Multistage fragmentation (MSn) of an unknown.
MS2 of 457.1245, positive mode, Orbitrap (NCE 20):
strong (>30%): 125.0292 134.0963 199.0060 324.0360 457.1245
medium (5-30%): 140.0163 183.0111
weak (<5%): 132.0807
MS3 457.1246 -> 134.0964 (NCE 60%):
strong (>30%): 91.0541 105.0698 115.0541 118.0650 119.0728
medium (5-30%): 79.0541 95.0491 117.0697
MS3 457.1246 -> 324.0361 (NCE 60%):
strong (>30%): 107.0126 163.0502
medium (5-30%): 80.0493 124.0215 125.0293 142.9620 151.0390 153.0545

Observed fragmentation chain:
C23H25N2O4S2+ -(C14H13NO4S2)-> C9H12N+
C23H25N2O4S2+ -(C9H11N)-> C14H14NO4S2+
{"adduct": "[M+H]+", "formula": "C23H24N2O4S2", "smiles": "O=S(=O)(NCC(c1ccsc1)N1CCc2ccccc2C1)c1ccc2c(c1)OCCO2"}
